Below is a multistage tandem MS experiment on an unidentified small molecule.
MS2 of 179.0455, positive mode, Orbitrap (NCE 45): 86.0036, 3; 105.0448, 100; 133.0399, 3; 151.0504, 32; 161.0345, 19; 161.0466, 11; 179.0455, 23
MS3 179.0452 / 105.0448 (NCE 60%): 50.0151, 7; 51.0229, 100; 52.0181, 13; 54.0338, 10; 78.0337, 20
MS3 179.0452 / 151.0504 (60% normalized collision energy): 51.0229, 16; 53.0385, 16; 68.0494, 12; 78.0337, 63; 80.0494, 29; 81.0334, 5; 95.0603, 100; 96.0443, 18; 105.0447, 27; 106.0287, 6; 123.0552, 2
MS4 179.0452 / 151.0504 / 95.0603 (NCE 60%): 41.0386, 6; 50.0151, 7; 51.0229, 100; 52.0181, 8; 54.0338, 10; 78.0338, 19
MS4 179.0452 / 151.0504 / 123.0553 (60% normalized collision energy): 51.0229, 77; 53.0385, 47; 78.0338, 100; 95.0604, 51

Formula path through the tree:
C8H7N2O3+, minus C2H2O3 gives C6H5N2+
C8H7N2O3+, minus CO gives C7H7N2O2+, minus C2O2 gives C5H7N2+
C8H7N2O3+, minus CO gives C7H7N2O2+, minus CO gives C6H7N2O+
Q: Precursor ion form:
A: [M+H]+
Q: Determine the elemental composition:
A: C8H6N2O3
Q: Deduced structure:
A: O=C(O)c1cccc2[nH]c(=O)[nH]c12
